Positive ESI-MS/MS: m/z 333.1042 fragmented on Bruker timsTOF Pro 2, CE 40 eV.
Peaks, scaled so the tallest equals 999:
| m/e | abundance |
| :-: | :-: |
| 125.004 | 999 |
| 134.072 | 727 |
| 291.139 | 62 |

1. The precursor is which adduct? [M+H]+
2. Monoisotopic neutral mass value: 332.0961
3. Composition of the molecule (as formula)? C14H21ClN2O3S
4. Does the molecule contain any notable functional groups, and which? amide; sulfonamide; benzene ring; aryl chloride
5. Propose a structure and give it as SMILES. CN(CCc1ccc(Cl)cc1)C(=O)CCS(=O)(=O)N(C)C
6. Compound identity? N-[2-(4-chlorophenyl)ethyl]-3-(dimethylsulfamoyl)-N-methylpropanamide
